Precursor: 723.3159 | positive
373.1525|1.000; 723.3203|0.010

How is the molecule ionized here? [2M+Na]+. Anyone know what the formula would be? C21H22N2O3. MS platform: Bruker timsTOF Pro 2. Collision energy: 20/40/60 eV combined. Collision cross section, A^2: 256.3.
